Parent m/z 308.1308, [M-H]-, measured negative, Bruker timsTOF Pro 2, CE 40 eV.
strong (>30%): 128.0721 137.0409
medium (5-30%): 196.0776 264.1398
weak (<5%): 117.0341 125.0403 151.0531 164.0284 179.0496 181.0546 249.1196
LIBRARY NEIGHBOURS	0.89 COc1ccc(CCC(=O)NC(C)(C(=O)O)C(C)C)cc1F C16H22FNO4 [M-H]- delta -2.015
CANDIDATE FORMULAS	C16H20FNO4 (+1.4 ppm), C13H25Cl2N3O (+2.0 ppm), C14H20ClN5O (+7.9 ppm), C9H23N7OS2 (-8.0 ppm); 30 CHNOPSFCl formulas within 10 ppm
FORMULA	C16H20FNO4
FRAGMENTS	264.1398 C15H19FNO2-, 196.0776 C10H11FNO2-, 181.0546 C9H8FNO2-, 164.0284 C9H5FO2-, 137.0409 C8H6FO-, 128.0721 C6H10NO2-
SMILES	COc1ccc(CCC(=O)N2CCCC(C(=O)O)C2)cc1F
